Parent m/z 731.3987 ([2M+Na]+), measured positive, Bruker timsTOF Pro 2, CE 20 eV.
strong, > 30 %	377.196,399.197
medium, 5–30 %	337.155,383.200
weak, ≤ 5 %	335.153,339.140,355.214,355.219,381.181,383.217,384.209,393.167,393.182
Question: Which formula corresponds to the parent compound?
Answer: C20H26N4O2
Question: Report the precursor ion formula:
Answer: C40H52N8NaO4+
Question: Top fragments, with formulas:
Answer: 377.196 C20H26N4NaO2+
